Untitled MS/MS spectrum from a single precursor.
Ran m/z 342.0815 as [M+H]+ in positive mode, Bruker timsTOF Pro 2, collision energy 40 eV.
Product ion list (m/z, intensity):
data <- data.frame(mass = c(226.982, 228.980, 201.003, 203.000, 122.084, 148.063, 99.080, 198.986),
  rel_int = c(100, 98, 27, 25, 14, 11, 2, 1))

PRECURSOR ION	C14H21BrN3O2+
FORMULA	C14H20BrN3O2
RDBE	6
NAME	3-(5-bromo-4,6-dimethylpyridin-3-yl)-1-(3-methyloxan-3-yl)urea
SMILES	Cc1ncc(NC(=O)NC2(C)CCCOC2)c(C)c1Br
